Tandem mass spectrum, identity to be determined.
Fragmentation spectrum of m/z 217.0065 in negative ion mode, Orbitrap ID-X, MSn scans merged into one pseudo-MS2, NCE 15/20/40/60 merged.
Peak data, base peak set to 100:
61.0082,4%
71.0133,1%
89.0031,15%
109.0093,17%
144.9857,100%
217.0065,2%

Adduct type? [M-H]-
Which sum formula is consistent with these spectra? C9H8ClFO3
In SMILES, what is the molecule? CC(Oc1ccc(F)cc1Cl)C(=O)O
What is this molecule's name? 2-(2-chloro-4-fluorophenoxy)propanoic acid
